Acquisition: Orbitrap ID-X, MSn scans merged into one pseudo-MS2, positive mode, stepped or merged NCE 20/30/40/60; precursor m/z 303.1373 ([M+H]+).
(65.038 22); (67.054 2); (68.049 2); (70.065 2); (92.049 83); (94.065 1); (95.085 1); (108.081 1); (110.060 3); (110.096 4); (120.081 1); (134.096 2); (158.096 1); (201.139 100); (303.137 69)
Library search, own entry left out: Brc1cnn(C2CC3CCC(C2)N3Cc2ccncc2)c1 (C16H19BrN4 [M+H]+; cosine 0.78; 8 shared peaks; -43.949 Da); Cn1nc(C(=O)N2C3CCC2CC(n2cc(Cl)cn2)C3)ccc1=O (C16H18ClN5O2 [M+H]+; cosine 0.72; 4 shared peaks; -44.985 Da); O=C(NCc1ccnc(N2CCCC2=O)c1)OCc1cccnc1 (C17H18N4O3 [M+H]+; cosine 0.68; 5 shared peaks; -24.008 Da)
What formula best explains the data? C16H19ClN4
Give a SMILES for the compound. Clc1cnn(C2CC3CCC(C2)N3Cc2cccnc2)c1
